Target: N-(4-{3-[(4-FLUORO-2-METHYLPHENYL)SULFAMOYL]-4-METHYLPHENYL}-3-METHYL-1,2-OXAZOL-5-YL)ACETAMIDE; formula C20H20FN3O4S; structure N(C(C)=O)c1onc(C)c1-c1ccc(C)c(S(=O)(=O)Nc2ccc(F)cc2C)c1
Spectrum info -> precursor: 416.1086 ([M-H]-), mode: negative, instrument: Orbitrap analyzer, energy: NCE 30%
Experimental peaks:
41.9980,46[CNO-] 124.0561,43[C7H7FN-] 143.0733,47[C10H9N-] 144.0811,34[C10H10N-] 186.0789,136 187.0630,414 202.0500,88 207.0350,77 208.0427,52[C10H10NO2S-] 228.0894,183[C13H12N2O2-] 243.0765,36 251.0247,165 267.1292,57 305.0757,64 331.0913,436 347.0861,418 356.0864,53[C18H15FN3O2S-] 374.0969,1000[C18H17FN3O3S-] 375.0811,264 416.1077,263[C20H19FN3O4S-]
